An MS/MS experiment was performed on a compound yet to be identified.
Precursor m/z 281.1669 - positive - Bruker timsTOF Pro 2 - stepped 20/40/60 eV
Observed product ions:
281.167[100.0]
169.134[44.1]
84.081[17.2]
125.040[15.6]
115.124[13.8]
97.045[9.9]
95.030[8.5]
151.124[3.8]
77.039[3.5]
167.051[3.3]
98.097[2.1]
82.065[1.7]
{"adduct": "[M+H]+", "formula": "C15H21FN2O2", "smiles": "CNCC1CCN(C(=O)CCOc2ccccc2F)C1"}
